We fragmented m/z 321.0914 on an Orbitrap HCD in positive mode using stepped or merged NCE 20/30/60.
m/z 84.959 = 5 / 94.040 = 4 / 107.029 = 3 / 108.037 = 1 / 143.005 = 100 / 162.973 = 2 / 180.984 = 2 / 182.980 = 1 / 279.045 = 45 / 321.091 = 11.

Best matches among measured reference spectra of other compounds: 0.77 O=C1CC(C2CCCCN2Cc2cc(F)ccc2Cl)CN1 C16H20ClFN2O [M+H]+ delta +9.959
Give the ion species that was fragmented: [M+H]+
Formula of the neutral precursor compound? C15H14ClFN4O
Precursor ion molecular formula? C15H15ClFN4O+
Functional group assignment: benzene ring; pyrazole; pyrimidine; aryl fluoride; aryl chloride
Canonical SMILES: CC(C)n1ncc2c(=O)n(Cc3cccc(Cl)c3F)cnc21
